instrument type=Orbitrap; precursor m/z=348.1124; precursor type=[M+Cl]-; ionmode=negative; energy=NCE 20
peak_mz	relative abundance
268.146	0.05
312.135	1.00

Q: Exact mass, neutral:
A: 313.1426
Q: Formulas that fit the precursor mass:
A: C17H19N3O3 (+1.1 ppm), C12H22F3N3OS (-1.8 ppm), C14H26ClF2NS (-4.0 ppm), C15H24NO4P (-4.1 ppm); 17 CHNOPSFCl formulas within 5 ppm
Q: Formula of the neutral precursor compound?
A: C17H19N3O3
Q: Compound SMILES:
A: c1nc(-c2ccc(OC)cc2)cc(N2CCCC(C(=O)O)C2)n1
